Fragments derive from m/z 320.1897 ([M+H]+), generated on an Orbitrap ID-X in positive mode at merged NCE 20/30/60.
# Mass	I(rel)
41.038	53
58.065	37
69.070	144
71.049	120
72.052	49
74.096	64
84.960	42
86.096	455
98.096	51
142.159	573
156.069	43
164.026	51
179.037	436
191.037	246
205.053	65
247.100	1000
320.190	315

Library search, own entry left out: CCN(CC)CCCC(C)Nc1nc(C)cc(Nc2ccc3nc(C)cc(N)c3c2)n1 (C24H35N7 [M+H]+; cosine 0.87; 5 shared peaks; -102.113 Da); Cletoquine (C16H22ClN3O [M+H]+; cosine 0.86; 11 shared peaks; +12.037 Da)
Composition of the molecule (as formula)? C18H26ClN3
Which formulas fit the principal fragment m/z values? 247.100 C14H16ClN2+, 191.037 C10H8ClN2+, 179.037 C9H8ClN2+, 142.159 C9H20N+, 86.096 C5H12N+
Class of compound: Aminoquinolines and derivatives
Which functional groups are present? tertiary amine; benzene ring; pyridine; aryl chloride
Suggested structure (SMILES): c1cnc2cc(Cl)ccc2c1NC(C)CCCN(CC)CC
Name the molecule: Chloroquine
